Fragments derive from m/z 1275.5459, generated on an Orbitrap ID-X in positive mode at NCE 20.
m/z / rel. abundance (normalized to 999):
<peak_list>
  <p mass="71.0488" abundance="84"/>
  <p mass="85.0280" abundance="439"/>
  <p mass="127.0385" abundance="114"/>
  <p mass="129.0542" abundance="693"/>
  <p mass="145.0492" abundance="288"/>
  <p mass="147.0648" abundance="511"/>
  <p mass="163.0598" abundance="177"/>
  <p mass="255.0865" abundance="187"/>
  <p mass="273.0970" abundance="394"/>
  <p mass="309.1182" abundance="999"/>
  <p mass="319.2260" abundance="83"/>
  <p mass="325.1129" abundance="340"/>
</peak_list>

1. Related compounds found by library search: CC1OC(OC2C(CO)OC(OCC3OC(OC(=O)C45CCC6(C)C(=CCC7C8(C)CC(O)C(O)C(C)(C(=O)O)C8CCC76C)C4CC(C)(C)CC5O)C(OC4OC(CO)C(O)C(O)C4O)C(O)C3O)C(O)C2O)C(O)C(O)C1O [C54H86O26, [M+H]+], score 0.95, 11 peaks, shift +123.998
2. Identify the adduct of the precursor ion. [M+H]+
3. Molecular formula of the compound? C56H90O32
4. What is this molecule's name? Rebaudioside n
5. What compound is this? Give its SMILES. C=C1CC23CCC4C(C)(C(=O)OC5OC(CO)C(O)C(OC6OC(CO)C(O)C(O)C6O)C5OC5OC(C)C(O)C(O)C5O)CCCC4(C)C2CCC1(OC1OC(CO)C(O)C(OC2OC(CO)C(O)C(O)C2O)C1OC1OC(CO)C(O)C(O)C1O)C3
